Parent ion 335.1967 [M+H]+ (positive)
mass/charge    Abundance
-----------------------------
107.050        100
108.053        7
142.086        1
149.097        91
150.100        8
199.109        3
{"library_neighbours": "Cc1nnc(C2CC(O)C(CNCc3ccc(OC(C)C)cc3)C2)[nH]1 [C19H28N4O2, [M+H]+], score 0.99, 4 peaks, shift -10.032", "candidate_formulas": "C18H26N2O4 (+0.5 ppm), C13H27ClN6O2 (+3.1 ppm), C19H22N6 (-3.5 ppm), C14H22N8O2 (+8.5 ppm), C21H28ClF (+9.2 ppm); 28 CHNOPSFCl formulas within 10 ppm", "formula": "C18H26N2O4", "precursor_ion": "C18H27N2O4+", "fragments": "199.109 C9H15N2O3+, 149.097 C10H13O+, 107.050 C7H7O+", "diagnostic_ions": "107.050 = hydroxybenzyl", "smiles": "CC(=O)N1CCCC(O)(C(=O)NCc2ccc(OC(C)C)cc2)C1", "instrument": "Bruker timsTOF Pro 2", "collision_energy": "20 eV", "ccs": "188.9"}
